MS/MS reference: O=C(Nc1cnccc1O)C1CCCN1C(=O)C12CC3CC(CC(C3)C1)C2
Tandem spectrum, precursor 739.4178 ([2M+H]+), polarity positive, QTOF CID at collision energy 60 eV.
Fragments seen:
135.118,43%
163.113,10%
190.098,7%
232.170,59%
260.165,100%
352.203,6%
370.214,13%
